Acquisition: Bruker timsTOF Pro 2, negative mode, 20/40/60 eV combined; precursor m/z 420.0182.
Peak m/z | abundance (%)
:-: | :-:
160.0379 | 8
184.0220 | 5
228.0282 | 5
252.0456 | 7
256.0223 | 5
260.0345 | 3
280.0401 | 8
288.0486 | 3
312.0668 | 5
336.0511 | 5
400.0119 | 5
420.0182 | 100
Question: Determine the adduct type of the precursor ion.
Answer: [M-H]-
Question: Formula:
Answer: C16H11F4NO6S
Question: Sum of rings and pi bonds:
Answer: 10
Question: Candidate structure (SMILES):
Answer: COC(=O)c1ccc(F)cc1S(=O)(=O)Nc1ccc(C(=O)O)c(C(F)(F)F)c1
